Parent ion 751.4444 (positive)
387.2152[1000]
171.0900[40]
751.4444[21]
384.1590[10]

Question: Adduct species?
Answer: [2M+Na]+
Question: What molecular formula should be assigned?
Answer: C22H28N4O
Question: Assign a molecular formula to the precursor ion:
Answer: C44H56N8NaO2+
Question: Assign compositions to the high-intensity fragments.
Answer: 387.2152 C22H28N4NaO+, 171.0900 C9H12N2Na+
Question: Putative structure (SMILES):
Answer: O=C(NC1CCN(Cc2ccccc2)CC1)N(Cc1ccccn1)C1CC1
Question: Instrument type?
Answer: Bruker timsTOF Pro 2
Question: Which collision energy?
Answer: stepped 20/40/60 eV
Question: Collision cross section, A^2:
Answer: 274.0
